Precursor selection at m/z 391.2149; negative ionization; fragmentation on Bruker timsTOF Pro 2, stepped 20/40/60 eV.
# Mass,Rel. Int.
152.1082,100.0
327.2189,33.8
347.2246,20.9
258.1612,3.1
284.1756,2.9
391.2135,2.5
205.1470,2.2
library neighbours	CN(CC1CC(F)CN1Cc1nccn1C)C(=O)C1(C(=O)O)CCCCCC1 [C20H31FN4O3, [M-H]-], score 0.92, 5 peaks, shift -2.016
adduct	[M-H]-
formula	C20H29FN4O3
fragments	347.2246 C19H28FN4O-, 327.2189 C19H27N4O-, 152.1082 C9H14NO-
smiles	CN(CC1CC(F)CN1Cc1cnn(C)c1)C(=O)C1(C(=O)O)CC2CCC1C2
